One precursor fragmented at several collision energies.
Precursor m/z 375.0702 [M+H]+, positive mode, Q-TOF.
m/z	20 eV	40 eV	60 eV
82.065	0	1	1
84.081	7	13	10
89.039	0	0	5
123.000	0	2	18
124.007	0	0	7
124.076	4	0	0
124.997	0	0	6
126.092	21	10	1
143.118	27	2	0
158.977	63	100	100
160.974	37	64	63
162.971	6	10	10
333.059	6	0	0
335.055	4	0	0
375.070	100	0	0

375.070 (C16H21Cl2N2O2S+) rules the low-energy spectrum, and 158.977 (C7H5Cl2+) rules the high-energy one.
Main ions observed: 158.977 C7H5Cl2+; 143.118 C7H15N2O+; 126.092 C7H12NO+; 123.000 C7H4Cl+; 84.081 C5H10N+
Which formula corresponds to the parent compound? C16H20Cl2N2O2S
Annotation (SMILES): CC(=O)N1CCC(NC(=O)CSCc2ccc(Cl)cc2Cl)CC1
